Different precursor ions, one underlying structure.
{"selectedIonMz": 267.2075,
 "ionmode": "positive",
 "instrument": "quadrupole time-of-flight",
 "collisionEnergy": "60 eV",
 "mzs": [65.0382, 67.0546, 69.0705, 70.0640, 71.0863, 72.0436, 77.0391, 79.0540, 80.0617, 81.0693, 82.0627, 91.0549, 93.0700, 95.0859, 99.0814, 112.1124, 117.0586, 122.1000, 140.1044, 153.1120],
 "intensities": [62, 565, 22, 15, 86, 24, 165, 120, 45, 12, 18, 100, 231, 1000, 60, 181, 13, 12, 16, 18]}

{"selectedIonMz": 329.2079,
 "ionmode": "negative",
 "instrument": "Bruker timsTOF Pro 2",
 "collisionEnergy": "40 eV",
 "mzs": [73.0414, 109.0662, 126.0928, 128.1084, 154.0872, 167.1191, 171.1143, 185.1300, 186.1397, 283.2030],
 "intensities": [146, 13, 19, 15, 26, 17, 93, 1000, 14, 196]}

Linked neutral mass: 284.2108 from 267.2075 as [M+H-H2O]+; 284.2097 from 329.2079 as [M+HCOO]-
formula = C15H28N2O3
fragments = from the [M+H-H2O]+ precursor, 112.1124 C7H14N+, 95.0859 C7H11+, 93.0700 C7H9+, 77.0391 C6H5+, 67.0546 C5H7+
smiles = C(=O)(CC(C)(C)C)NCC(=O)NC1CCCCC1CO
